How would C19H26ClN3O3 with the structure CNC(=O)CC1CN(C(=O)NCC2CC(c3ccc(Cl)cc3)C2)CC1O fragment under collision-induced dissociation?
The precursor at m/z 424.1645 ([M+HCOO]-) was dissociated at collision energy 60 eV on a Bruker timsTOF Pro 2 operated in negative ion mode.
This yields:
> 66.0352 4 [C4H4N-],
> 80.0500 30 [C5H6N-],
> 82.0657 55 [C5H8N-],
> 112.0411 5 [C5H6NO2-],
> 122.0237 2 [C6H4NO2-],
> 127.0854 12,
> 137.0704 33 [C7H9N2O-],
> 139.0875 100 [C7H11N2O-],
> 142.0408 4,
> 151.9992 3,
> 153.0662 22 [C7H9N2O2-],
> 153.0766 7,
> 155.0826 14 [C7H11N2O2-],
> 157.0979 89 [C7H13N2O2-],
> 158.0959 19 [C11H12N-]
CCS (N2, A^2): 204.3
